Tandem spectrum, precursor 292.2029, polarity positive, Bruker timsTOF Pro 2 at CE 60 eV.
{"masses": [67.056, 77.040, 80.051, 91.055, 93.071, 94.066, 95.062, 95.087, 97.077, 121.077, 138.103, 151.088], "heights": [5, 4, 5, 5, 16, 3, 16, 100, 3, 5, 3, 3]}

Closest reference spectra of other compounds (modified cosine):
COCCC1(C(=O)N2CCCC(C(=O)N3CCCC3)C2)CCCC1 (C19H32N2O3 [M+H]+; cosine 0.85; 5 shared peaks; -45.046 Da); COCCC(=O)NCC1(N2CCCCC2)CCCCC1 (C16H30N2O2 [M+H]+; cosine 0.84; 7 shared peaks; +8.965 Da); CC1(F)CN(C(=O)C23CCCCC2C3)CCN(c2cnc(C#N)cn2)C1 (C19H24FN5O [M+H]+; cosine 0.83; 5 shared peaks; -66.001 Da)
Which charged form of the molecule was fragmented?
[M+H]+
Molecular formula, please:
C16H25N3O2
Determine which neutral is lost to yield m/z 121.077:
C9H17NO2
Identify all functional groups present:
amide, methoxy, pyrazole
Canonical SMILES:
C12CCC(C1)C(C(=O)Nc1c(C)nn(CCOC)c1C)C2
